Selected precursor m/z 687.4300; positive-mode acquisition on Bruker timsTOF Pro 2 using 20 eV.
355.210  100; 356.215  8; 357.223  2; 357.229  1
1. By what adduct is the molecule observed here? [2M+Na]+
2. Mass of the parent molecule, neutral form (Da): 332.2212
3. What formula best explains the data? C18H28N4O2
4. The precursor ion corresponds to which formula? C36H56N8NaO4+
5. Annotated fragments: 355.210 C18H28N4NaO2+
